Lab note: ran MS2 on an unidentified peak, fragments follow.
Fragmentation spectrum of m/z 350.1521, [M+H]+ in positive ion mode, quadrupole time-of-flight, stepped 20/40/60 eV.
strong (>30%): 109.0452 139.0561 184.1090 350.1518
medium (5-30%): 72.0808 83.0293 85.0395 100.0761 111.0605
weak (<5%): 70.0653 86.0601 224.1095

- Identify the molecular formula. C17H20FN3O4
- Molecular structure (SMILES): COc1ccc(F)cc1CC(=O)N1CC(C)OC(c2nnc(C)o2)C1
